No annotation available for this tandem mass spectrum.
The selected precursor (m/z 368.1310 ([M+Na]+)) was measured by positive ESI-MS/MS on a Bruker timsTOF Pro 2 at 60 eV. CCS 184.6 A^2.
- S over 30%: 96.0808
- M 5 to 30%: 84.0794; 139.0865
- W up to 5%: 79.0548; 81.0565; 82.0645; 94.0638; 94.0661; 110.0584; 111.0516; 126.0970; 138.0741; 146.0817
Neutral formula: C14H18F3N5O2
Structure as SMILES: n1nc(CC(F)(F)F)oc1C1CCCCN1Cc1nnc(CC)o1
